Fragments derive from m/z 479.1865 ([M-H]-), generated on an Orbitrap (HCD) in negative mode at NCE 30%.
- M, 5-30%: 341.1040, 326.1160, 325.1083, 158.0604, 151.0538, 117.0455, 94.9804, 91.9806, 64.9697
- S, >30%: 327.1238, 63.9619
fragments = 91.9806 CH2NO2S-; 64.9697 HO2S-; 63.9619 O2S-
formula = C24H28N6O3S
smiles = Cc1cc2cc(Oc3ccnc(Nc4cccc(CS(=O)(=O)NCCN(C)C)c4)n3)ccc2[nH]1
name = Sulfatinib
